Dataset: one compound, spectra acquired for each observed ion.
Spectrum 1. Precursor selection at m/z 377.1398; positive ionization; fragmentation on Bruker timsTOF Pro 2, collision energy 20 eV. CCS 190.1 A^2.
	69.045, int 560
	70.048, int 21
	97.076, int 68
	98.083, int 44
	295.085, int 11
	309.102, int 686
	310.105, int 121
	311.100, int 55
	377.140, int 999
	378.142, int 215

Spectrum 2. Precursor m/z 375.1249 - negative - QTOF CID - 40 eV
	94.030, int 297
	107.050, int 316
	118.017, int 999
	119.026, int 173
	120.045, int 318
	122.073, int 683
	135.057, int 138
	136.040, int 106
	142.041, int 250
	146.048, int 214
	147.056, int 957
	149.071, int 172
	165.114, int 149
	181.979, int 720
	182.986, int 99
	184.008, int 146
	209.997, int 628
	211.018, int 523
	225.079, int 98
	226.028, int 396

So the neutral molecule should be 376.1325 from 377.1398 as [M+H]+; 376.1322 from 375.1249 as [M-H]-.
Q: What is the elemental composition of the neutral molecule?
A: C16H20N6O3S
Q: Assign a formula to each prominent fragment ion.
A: from the [M+H]+ precursor, 309.102 C13H17N4O3S+, 98.083 C5H10N2+, 97.076 C5H9N2+, 69.045 C3H5N2+
Q: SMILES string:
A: CCc1noc2ncc(S(=O)(=O)N3CCN(C)C(c4ncc[nH]4)C3)cc12
